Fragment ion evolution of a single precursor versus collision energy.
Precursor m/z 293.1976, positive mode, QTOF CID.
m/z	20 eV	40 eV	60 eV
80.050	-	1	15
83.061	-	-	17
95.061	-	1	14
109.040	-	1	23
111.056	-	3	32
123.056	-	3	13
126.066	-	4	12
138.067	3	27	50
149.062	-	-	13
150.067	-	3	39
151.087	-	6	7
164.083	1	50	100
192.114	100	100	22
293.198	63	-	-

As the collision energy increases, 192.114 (C10H14N3O+) gives way to 164.083 (C8H10N3O+) as the dominant ion.
ADDUCT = [M+H]+
FRAGMENTS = 192.114 C10H14N3O+, 164.083 C8H10N3O+, 150.067 C7H8N3O+, 138.067 C6H8N3O+, 126.066 C5H8N3O+, 123.056 C6H7N2O+, 111.056 C5H7N2O+, 109.040 C5H5N2O+
FORMULA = C15H24N4O2
SMILES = C1CCN(c2nccn(C)c2=O)CC1NC1CCOC1C
